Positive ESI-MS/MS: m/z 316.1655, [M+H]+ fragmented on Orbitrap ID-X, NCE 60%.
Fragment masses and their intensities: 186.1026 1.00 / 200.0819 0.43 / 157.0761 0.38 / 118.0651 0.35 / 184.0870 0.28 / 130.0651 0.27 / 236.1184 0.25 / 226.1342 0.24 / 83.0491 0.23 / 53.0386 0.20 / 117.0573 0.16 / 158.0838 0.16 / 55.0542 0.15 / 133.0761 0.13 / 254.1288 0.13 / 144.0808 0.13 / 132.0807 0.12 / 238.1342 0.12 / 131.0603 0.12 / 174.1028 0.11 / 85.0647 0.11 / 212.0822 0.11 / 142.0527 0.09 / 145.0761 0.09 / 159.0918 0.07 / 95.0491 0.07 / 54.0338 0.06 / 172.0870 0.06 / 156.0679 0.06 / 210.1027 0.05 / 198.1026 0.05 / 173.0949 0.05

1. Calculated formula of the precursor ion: C17H22N3O3+
2. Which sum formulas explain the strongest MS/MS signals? 236.1184 C15H14N3+; 226.1342 C14H16N3+; 200.0819 C11H10N3O+; 186.1026 C11H12N3+; 184.0870 C11H10N3+; 157.0761 C10H9N2+; 83.0491 C5H7O+; 53.0386 C4H5+
3. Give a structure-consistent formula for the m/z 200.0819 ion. C11H10N3O+
4. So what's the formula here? C17H21N3O3
5. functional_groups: amide; methoxy; benzene ring; pyrazole
6. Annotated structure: COC1(C(=O)Nc2cc(C)n(-c3ccccc3)n2)CCOCC1
